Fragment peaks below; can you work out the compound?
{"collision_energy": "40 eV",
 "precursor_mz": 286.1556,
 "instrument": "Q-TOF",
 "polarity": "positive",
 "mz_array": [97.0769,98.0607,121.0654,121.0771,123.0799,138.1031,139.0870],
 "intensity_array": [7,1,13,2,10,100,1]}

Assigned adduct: [M+H]+. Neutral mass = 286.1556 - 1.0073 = 285.1483 Da.
Accurate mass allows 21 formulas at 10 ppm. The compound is C16H19N3O2 (+2.1 ppm, 9 rings plus double bonds).
Going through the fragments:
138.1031 C7H12N3+, loss of C9H8O2
123.0799 C8H11O+, loss of C8H9N3O
121.0654 C8H9O+, loss of C8H11N3O; methoxybenzyl
ID: CCc1cc(NC(=O)Cc2ccc(OC)cc2)nc(C)n1  FORMULA: C16H19N3O2
